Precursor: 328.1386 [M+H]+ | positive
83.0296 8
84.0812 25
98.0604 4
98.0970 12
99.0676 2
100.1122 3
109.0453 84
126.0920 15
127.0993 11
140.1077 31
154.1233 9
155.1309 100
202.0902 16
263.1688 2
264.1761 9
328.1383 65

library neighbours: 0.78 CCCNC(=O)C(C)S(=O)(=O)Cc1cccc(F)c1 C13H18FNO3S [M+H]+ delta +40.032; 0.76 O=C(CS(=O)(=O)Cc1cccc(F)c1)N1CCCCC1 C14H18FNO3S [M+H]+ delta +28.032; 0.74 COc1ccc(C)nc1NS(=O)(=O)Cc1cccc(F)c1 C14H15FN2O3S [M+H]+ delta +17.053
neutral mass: 327.1304
formula: C16H22FNO3S
name: 2-[(3-fluorophenyl)methanesulfonyl]-1-(4-methylpiperidin-1-yl)propan-1-one
smiles: CC1CCN(C(=O)C(C)S(=O)(=O)Cc2cccc(F)c2)CC1
instrument: Bruker timsTOF Pro 2
collision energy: stepped 20/40/60 eV
ccs: 165.4
